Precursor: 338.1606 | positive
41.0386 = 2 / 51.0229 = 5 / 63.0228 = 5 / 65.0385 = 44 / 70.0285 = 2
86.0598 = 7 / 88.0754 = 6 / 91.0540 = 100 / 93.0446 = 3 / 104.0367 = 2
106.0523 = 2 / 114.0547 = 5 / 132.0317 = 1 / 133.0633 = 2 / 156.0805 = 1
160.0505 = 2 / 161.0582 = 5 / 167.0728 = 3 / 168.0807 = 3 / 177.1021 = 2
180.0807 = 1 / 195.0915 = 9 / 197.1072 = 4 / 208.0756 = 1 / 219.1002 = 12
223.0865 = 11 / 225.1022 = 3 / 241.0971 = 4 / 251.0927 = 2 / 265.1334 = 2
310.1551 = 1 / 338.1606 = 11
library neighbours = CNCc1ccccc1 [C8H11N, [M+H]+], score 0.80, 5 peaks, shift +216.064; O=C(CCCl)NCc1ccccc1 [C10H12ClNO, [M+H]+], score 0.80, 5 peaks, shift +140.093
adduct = [M+H]+
formula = C18H19N5O2
smiles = O=C(c1nnn(Cc2ccccc2)c1-n1cccc1)N1CCOCC1
instrument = Orbitrap ID-X, MSn scans merged into one pseudo-MS2
collision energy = stepped or merged NCE 20/30/40/60
